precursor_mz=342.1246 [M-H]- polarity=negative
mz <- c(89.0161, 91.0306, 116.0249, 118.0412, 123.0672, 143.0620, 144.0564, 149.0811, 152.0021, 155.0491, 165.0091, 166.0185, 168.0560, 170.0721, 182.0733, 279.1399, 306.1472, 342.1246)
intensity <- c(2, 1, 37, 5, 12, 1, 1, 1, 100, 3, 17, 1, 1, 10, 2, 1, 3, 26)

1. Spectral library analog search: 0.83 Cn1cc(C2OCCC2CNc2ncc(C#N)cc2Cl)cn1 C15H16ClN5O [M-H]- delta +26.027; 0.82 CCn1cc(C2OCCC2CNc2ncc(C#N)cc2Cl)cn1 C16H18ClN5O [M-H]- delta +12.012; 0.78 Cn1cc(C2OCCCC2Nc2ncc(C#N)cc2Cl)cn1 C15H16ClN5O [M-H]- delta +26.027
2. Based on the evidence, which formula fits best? C16H18ClN7
3. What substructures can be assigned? nitrile, pyridine, pyrrolidine, pyrimidine, aryl chloride
4. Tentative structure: CNc1cc(N2CCCC2CNc2ncc(C#N)cc2Cl)ncn1
5. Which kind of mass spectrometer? Bruker timsTOF Pro 2
6. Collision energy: 40 eV
7. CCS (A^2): 181.3
